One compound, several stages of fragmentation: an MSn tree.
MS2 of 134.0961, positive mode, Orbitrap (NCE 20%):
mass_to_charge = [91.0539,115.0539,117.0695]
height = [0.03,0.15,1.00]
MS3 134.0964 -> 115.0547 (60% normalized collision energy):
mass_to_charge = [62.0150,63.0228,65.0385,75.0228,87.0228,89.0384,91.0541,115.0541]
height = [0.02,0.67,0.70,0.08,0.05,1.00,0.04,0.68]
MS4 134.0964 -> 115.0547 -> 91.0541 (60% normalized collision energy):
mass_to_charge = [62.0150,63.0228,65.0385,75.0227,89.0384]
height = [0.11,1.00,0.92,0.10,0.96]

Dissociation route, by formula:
C9H12N+ -(H5N)-> C9H7+ -(C2)-> C7H7+
{"adduct": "[M+H]+", "formula": "C9H11N", "smiles": "c1ccccc1C1CC1N"}
